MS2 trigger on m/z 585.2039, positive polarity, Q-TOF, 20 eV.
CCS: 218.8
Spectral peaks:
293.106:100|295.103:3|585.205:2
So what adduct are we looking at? [2M+H]+. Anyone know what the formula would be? C15H17ClN2O2.
